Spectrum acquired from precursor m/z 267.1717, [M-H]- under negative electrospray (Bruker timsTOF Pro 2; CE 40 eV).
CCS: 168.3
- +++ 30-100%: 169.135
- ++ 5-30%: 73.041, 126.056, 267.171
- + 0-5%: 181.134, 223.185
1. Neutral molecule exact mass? 268.1787
2. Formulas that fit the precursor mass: C14H24N2O3 (+1.1 ppm), C7H24N8OS (-1.5 ppm), C8H25N6O2P (+4.9 ppm); 10 CHNOPSFCl formulas within 10 ppm
3. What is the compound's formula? C14H24N2O3
4. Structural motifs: carboxylic acid, amide, tertiary amine, pyrrolidine
5. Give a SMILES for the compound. O=C(CN1CCC(C(=O)O)C1)NC1CCCCCC1
